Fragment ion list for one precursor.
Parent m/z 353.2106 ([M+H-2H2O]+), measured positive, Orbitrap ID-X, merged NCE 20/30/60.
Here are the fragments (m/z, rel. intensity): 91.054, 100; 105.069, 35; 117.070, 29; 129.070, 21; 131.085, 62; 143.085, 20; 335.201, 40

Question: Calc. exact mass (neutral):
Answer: 388.2250
Question: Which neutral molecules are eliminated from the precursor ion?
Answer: H2O (water) to 335.201
Question: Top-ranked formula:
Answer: C23H32O5
Question: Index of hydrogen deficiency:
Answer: 8
Question: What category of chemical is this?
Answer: Fatty Acyls
Question: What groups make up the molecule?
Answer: carboxylic acid; alcohol; benzene ring
Question: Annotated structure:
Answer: c1ccccc1CCC(O)C=CC1C(O)CC(O)C1CC=CCCCC(=O)O
Question: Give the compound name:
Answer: Bimatoprost Acid
